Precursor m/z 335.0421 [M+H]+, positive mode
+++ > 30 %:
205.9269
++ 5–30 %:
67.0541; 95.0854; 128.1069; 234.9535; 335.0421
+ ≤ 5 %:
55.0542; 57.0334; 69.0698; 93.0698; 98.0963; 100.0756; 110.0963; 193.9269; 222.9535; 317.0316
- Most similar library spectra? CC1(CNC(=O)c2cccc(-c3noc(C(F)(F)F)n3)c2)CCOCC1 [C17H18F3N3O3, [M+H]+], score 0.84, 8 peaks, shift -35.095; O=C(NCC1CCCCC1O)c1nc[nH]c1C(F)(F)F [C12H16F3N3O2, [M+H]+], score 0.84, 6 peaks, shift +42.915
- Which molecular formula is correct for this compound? C12H19BrN2O2S
- What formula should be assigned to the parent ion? C12H20BrN2O2S+
- Give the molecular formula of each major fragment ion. 234.9535 C6H8BrN2OS+, 205.9269 C5H5BrNOS+, 95.0854 C7H11+
- Interpret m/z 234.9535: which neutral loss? C6H12O
- Identify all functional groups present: alcohol; methoxy; secondary amine; aryl bromide
- Annotation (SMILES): COc1nsc(CNCC(CO)CC2CC2)c1Br
- MS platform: Orbitrap ID-X
- Energy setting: NCE 30
